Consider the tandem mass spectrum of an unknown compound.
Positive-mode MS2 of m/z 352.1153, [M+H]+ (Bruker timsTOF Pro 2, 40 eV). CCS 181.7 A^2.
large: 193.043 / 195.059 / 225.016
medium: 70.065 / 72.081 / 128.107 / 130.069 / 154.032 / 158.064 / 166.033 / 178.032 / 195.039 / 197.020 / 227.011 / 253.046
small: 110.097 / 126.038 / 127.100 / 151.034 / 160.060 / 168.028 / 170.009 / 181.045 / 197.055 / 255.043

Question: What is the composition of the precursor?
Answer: C16H22N3O2S2+
Question: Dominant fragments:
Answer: 253.046 C11H13N2OS2+; 225.016 C9H9N2OS2+; 195.059 C9H11N2OS+; 193.043 C9H9N2OS+; 178.032 C9H8NOS+; 158.064 C7H12NOS+; 130.069 C6H12NS+; 72.081 C4H10N+
Question: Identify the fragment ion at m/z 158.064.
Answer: C7H12NOS+
Question: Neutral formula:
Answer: C16H21N3O2S2
Question: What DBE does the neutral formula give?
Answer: 8
Question: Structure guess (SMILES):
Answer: Cc1sc2nc(CSC(C)C(=O)N3CCCC3)[nH]c(=O)c2c1C
Question: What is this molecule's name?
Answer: 5,6-dimethyl-2-({[1-oxo-1-(pyrrolidin-1-yl)propan-2-yl]sulfanyl}methyl)-3H,4H-thieno[2,3-d]pyrimidin-4-one
